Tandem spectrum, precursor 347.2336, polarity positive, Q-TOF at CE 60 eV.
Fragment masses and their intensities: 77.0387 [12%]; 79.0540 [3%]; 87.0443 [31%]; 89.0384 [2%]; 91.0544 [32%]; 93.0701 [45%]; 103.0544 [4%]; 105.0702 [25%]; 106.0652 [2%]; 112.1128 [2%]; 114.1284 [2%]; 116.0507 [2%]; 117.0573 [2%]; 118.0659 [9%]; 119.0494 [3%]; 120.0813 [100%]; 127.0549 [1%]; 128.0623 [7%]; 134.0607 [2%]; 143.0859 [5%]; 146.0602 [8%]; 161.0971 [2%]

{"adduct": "[M+H]+", "diagnostic_ions": "91.0544 = benzyl/tropylium, 77.0387 = phenyl", "formula": "C20H30N2O3", "smiles": "CC1CC(C)CN(Cc2ccccc2CNC(=O)C2COCCO2)C1", "name": "N-({2-[(3,5-dimethylpiperidin-1-yl)methyl]phenyl}methyl)-1,4-dioxane-2-carboxamide"}
